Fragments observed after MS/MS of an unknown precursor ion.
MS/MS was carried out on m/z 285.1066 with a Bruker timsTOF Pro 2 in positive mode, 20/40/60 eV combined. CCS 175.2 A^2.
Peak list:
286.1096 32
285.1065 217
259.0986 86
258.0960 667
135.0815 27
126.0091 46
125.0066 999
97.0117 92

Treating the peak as [M+H]+ leaves a neutral of 285.1066 - 1.0073 = 284.0993 Da.
Formula: C16H16N2OS, +3.5 ppm, RDBE 10 (one of 31 candidates at 10 ppm).
Interpretation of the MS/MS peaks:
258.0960 C15H16NOS+, loss of hydrogen cyanide (CHN)
125.0066 C6H5OS+, loss of C10H12N2
97.0117 C5H5S+, loss of C11H12N2O
Cleaved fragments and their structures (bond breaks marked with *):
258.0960 *C(C)(C)c1ccc(NC(=O)c2sccc2C)cc1
125.0066 *C(=O)c1sccc1C
97.0117 *c1sccc1C
The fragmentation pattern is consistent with Cc1ccsc1C(=O)Nc1ccc(C(C)(C)C#N)cc1, formula C16H16N2OS.
